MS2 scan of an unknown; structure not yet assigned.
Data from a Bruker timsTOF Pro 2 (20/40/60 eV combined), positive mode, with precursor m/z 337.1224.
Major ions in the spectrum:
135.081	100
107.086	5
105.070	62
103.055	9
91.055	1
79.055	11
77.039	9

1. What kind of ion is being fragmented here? [M+H]+
2. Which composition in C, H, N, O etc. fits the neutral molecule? C16H20N2O4S
3. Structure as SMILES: COc1ccc(C)cc1CS(=O)C(C)C(=O)Nc1cc(C)no1
